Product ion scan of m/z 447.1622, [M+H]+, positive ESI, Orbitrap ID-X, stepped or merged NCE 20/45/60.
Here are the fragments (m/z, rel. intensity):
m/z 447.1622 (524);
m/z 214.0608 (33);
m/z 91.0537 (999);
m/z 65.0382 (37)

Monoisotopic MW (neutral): 446.1554. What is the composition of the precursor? C25H21F2N4O2+. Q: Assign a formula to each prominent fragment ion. 214.0608 C11H8N3O2+, 91.0537 C7H7+. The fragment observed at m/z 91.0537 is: C7H7+. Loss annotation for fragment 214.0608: C14H13F2N. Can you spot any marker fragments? 91.0537 = benzyl/tropylium. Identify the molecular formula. C25H20F2N4O2. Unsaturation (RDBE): 17. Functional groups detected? amide; lactam; benzene ring; imidazole; aryl fluoride. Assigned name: 2-benzyl-N-(2,4-difluorobenzyl)-1-oxo-1,2,3,4-tetrahydropyrazino[1,2-a]benzimidazole-8-carboxamide. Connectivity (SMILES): O=C(NCc1ccc(F)cc1F)c1ccc2c(c1)nc1n2CCN(Cc2ccccc2)C1=O.
